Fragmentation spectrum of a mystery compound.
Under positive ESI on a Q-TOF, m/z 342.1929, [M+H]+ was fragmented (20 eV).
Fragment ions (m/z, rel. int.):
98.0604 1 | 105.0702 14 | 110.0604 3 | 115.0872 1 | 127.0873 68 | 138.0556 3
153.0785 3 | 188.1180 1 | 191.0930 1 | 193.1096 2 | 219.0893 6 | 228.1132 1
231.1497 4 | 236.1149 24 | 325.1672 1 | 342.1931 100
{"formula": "C18H23N5O2", "name": "1-[({2-[(3-methylphenyl)methyl]-2,3-dihydro-1H-pyrazol-3-ylidene}carbamoyl)methyl]pyrrolidine-3-carboxamide", "smiles": "Cc1cccc(Cn2[nH]ccc2=NC(=O)CN2CCC(C(N)=O)C2)c1"}
